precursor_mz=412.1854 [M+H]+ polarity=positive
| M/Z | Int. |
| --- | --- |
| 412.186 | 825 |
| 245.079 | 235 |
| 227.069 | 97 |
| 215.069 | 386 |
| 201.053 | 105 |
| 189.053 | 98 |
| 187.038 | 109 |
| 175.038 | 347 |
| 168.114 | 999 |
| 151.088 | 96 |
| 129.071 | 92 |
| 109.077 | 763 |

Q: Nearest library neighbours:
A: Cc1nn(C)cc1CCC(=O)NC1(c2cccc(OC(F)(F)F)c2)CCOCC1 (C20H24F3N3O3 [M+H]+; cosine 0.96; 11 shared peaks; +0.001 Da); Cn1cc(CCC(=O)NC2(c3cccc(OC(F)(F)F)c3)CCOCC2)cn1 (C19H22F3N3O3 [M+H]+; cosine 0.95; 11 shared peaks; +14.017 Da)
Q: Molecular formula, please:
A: C20H24F3N3O3
Q: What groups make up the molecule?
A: amide; benzene ring; pyrazole; trifluoromethyl
Q: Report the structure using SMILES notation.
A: c1nn(C)c(C)c1CCC(=O)NC1(c2cccc(OC(F)(F)F)c2)CCOCC1
Q: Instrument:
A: Bruker timsTOF Pro 2
Q: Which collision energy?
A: 20/40/60 eV combined
Q: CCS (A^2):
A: 187.2
